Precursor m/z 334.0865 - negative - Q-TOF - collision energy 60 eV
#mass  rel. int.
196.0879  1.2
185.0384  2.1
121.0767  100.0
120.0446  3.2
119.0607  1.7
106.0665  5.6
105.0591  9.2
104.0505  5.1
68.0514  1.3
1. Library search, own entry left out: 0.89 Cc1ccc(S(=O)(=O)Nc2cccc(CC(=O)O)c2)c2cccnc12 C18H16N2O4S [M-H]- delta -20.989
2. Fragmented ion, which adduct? [M-H]-
3. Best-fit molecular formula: C15H17N3O4S
4. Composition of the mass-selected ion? C15H16N3O4S-
5. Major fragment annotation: 121.0767 C7H9N2-; 120.0446 C7H6NO-; 106.0665 C7H8N-; 105.0591 C7H7N-; 104.0505 C7H6N-
6. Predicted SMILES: CN(c1ccc(C(=O)O)cc1)S(=O)(=O)c1cnc2n1CCCC2
